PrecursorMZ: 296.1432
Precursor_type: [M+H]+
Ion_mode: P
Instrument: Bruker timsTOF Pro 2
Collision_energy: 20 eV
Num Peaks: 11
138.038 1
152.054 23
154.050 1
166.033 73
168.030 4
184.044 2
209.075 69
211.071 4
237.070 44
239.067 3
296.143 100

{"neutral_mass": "295.1354", "precursor_ion": "C14H22N3O2S+", "fragments": "237.070 C11H13N2O2S+; 209.075 C10H13N2OS+; 166.033 C8H8NOS+", "formula": "C14H21N3O2S", "rdbe": "6", "groups": "amide; thioether; pyridine", "smiles": "C(C)CNC(=O)CN(C)C(=O)c1ccnc(SCC)c1"}
